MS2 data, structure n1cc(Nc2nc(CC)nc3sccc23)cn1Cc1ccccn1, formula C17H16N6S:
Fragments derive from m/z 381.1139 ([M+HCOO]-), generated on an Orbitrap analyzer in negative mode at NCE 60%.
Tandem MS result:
243.0585(999), 44.9977(98), 216.0477(66), 214.0446(59), 242.0509(58) = C11H8N5S-, 200.0287(43), 178.0444(33) = C8H8N3S-, 117.0455(30), 130.0283(23)
